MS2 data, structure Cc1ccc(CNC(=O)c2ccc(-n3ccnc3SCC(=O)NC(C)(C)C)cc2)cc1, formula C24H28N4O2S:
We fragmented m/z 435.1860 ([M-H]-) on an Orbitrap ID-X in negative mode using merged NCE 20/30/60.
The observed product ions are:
41.9979,5 = CNO-
57.9750,47 = CNS-
58.0291,14 = C2H4NO-
97.9935,100 = C3H2N2S-
99.0013,4 = C3H3N2S-
109.0107,9
114.0914,25 = C6H12NO-
118.0653,10 = C8H8N-
143.0602,20
173.0164,32 = C9H5N2S-
174.0243,8 = C9H6N2S-
175.0321,69 = C9H7N2S-
256.0782,66
290.1275,14 = C18H16N3O-
295.0888,5
306.1222,5
320.0838,85
322.0997,83
336.1150,35
435.1834,43 = C24H27N4O2S-
